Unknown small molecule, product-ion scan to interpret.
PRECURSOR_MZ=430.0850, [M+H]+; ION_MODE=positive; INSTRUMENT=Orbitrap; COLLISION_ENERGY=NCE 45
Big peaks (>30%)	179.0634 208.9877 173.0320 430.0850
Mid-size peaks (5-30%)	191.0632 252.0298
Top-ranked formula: C18H18F3N3O2S2. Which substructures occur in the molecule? sulfonamide, benzene ring, thiophene, pyrazole, trifluoromethyl. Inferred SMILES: Cc1nn(CCNS(=O)(=O)c2cccc(C(F)(F)F)c2)c(C)c1-c1ccsc1.
